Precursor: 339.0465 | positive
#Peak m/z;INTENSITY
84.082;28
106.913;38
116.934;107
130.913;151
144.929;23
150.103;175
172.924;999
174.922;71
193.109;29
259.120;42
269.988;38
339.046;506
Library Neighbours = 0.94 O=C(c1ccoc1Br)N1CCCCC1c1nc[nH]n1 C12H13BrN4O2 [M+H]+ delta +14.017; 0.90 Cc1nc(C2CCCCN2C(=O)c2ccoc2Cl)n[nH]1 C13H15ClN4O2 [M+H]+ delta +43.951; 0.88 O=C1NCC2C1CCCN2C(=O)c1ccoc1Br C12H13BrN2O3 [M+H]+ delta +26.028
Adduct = [M+H]+
Formula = C13H15BrN4O2
Fragments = 259.120 C13H15N4O2+; 172.924 C5H2BrO2+; 150.103 C8H12N3+; 116.934 C3H2Br+
Neutral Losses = BrH (hydrogen bromide) to 259.120
Rdbe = 8
Groups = amide, piperidine, furan, aryl bromide
Smiles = Cc1nc(C2CCCCN2C(=O)c2ccoc2Br)n[nH]1
Instrument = Bruker timsTOF Pro 2
Collision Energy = 20/40/60 eV combined
